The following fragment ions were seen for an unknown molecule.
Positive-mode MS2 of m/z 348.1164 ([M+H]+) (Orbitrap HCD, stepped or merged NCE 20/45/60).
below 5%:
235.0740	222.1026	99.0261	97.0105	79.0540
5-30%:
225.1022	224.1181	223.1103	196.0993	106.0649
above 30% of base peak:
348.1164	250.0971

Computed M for [M+H]+: 348.1164 - 1.0073 = 347.1091
Entry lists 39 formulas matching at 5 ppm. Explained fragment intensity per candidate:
C20H17N3OS -0.3 ppm, 100%
C10H15F2N9OS +0.8 ppm, 100%
C12H21N5O3S2 +1.6 ppm, 100%
Both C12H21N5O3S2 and C20H17N3OS rationalize the MS/MS pattern to the same extent, and the correct formula is C20H17N3OS (-0.3 ppm, RDBE 14).
Explained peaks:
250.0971 C15H12N3O+, loss of C5H6S
224.1181 C14H14N3+, loss of C6H4OS
223.1103 C14H13N3+, loss of C6H5OS
106.0649 C7H8N+, loss of C13H10N2OS
99.0261 C5H7S+, loss of C15H11N3O
79.0540 C6H7+, loss of C14H11N3OS
Assigned: N-[4-(5-methyl-1H-benzimidazol-2-yl)phenyl]-2-(2-thienyl)acetamide / C20H17N3OS / Cc1ccc2nc(-c3ccc(NC(=O)Cc4cccs4)cc3)[nH]c2c1
